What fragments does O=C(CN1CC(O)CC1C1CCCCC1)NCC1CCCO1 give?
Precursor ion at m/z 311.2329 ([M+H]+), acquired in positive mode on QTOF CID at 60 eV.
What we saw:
| m/z | rel. int. | ion |
|---|---|---|
| 67.0545 | 44 | C5H7+ |
| 77.0387 | 34 | C6H5+ |
| 79.0543 | 48 | C6H7+ |
| 81.0700 | 30 | C6H9+ |
| 82.0653 | 100 | C5H8N+ |
| 91.0543 | 37 | C7H7+ |
| 93.0701 | 46 | C7H9+ |
| 100.0758 | 98 | C5H10NO+ |
